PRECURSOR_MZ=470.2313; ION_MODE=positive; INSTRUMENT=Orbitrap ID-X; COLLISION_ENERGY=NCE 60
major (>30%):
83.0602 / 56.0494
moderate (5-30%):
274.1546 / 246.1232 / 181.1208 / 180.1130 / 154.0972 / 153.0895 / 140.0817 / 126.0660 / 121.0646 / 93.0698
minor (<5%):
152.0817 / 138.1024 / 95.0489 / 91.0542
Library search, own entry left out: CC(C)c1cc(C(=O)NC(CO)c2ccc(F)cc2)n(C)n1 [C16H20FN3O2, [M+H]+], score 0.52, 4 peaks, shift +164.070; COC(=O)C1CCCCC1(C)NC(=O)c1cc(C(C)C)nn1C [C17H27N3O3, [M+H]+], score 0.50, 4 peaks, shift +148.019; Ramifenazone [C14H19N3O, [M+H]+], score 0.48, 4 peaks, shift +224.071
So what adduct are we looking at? [M+H]+
Composition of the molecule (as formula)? C25H32ClN5O2
Structure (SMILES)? CCc1nn(CCCN2CCN(c3cccc(Cl)c3)CC2)c(=O)n1CCOc1ccccc1
Name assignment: nefazodone
